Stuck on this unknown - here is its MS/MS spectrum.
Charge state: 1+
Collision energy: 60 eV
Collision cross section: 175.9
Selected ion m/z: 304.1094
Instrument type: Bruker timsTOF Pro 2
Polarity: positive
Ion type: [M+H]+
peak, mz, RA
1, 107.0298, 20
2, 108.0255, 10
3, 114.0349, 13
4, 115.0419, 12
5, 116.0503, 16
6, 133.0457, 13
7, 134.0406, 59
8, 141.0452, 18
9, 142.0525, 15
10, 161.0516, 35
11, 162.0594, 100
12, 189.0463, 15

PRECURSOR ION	C15H15FN3O3+
FORMULA	C15H14FN3O3
SMILES	O=C(NC1(C(=O)O)CCC1)c1ccc(-n2cccn2)c(F)c1
NAME	1-[3-fluoro-4-(1H-pyrazol-1-yl)benzamido]cyclobutane-1-carboxylic acid
